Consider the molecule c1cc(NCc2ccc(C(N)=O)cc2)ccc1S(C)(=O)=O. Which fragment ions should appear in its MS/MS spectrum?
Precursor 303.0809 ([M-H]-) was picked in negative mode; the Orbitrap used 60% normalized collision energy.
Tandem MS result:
m/z (Th)   abundance
41.998     100
63.962     19
78.985     24
118.030    5
118.066    4
119.037    8
120.045    83
139.994    10
155.017    15
196.077    4
223.088    10
239.083    44
240.090    4
